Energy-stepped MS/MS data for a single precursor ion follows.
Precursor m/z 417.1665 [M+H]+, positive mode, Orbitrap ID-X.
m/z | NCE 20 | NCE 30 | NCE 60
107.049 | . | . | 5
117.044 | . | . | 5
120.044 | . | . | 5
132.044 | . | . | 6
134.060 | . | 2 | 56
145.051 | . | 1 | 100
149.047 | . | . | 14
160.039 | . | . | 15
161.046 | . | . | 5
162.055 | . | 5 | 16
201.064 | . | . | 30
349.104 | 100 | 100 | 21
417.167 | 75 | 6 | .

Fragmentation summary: 349.104 C17H13N6O3+, 201.064 C9H7N5O+, 162.055 C9H8NO2+, 160.039 C9H6NO2+, 149.047 C8H7NO2+, 134.060 C8H8NO+. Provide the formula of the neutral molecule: C22H20N6O3. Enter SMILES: O=C1COc2ccccc2N1Cc1nc(-c2ccc3c(c2)nnn3C2CCCC2)no1.
